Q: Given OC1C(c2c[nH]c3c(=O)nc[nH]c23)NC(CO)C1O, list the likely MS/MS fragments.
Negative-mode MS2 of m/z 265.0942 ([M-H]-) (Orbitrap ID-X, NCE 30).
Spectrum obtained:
<mz_values>105.0452 133.0400 134.0352 148.0508 161.0460 176.0456 265.0930</mz_values>
<intensity_values>5 9 3 3 2 100 26</intensity_values>
